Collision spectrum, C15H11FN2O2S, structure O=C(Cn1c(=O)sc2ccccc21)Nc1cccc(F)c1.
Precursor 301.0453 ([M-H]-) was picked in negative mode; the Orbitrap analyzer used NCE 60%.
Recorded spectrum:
peak_mz:
57.975, 134.006, 136.022, 150.001
Int.:
33, 285, 1000, 344
